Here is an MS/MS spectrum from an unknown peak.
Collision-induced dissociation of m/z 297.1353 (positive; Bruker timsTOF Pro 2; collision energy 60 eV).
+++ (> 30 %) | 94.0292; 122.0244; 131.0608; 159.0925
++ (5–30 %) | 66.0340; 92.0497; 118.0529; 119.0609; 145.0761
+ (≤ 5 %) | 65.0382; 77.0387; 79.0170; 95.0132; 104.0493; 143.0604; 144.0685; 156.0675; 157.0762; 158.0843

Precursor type [M+H]+; M(neutral) = 297.1353 - 1.0073 = 296.1280 Da.
Searched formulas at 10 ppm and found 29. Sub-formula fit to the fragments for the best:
C13H17FN4O3 -1.5 ppm, 100%
C16H16N4O2 +2.4 ppm, 100%
C14H21N2O3P -3.2 ppm, 99%
C15H21ClN2O2 -3.8 ppm, 97%
C13H20N4O2S -9.0 ppm, 100%
Parsimony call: C16H16N4O2 (+2.4 ppm, RDBE 11) beats C13H17FN4O3, which covers the fragments equally but needs more heteroatom kinds.
MS2 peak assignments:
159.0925 C10H11N2+, loss of C6H6N2O2
131.0608 C8H7N2+, loss of C8H10N2O2
122.0244 C6H4NO2+, loss of C10H13N3
94.0292 C5H4NO+, loss of C11H13N3O
66.0340 C4H4N+, loss of C12H13N3O2
Product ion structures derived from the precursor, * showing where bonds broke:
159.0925 *CCCc1nc2ccccc2[nH]1
131.0608 *Cc1nc2ccccc2[nH]1
122.0244 *C(=O)c1ccc(O)nc1
94.0292 *c1ccc(O)nc1
Taken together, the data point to N-[3-(1H-1,3-benzodiazol-2-yl)propyl]-6-hydroxypyridine-3-carboxamide (C16H16N4O2; O=C(NCCCc1nc2ccccc2[nH]1)c1ccc(O)nc1).
